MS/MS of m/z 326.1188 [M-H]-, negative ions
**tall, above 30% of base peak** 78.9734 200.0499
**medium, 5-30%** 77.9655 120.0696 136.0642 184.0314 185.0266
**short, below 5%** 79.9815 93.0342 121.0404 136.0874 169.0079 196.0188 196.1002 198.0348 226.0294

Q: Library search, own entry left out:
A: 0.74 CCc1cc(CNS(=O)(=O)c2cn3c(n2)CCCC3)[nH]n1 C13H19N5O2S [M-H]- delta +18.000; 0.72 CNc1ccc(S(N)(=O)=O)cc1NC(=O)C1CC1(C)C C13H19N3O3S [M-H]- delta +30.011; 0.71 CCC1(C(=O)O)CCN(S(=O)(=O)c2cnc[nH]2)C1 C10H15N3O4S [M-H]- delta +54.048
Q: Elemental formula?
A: C14H21N3O4S
Q: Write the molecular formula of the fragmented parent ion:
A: C14H20N3O4S-
Q: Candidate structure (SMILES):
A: CNc1ccc(S(N)(=O)=O)cc1NC(=O)CC1(OC)CCC1
Q: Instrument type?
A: Bruker timsTOF Pro 2
Q: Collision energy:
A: 40 eV
Q: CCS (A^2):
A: 180.5
